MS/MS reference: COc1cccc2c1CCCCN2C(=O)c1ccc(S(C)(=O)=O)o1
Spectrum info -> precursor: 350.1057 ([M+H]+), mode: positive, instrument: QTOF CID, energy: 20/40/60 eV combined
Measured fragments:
strong (>30%): 350.107 [C17H20NO5S+] 162.056 [C9H8NO2+]
medium (5-30%): 185.048 104.050 [C7H6N+] 200.072 [C12H10NO2+] 228.067 [C13H10NO3+] 172.991 [C6H5O4S+] 111.008
weak (<5%): 157.053 132.045 [C8H6NO+] 134.061 [C8H8NO+] 213.043 [C12H7NO3+] 296.060 [C13H14NO5S+] 214.123 [C14H16NO+] 77.039 [C6H5+] 177.116 [C11H15NO+] 204.103 [C12H14NO2+] 148.077 [C9H10NO+]
